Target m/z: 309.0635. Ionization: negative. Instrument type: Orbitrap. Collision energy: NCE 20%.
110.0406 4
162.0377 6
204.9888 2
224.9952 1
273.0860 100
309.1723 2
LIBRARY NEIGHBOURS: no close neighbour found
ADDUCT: [M+Cl]-
CANDIDATE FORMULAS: C15H15FN2S (+0.4 ppm), C8H15N6O3P (-0.8 ppm), C10H18F3O3P (-1.7 ppm), C14H17ClF2O (+1.8 ppm), C7H19N2O7P (+4.1 ppm); 14 CHNOPSFCl formulas within 5 ppm
FORMULA: C15H15FN2S
PRECURSOR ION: C15H15ClFN2S-
FRAGMENTS: 273.0860 C15H14FN2S-; 162.0377 C9H8NS-; 110.0406 C6H5FN-
SMILES: c1cccc(C(C)NC(=S)Nc2ccc(F)cc2)c1
NAME: N-(4-fluorophenyl)-N'-(1-phenylethyl)thiourea
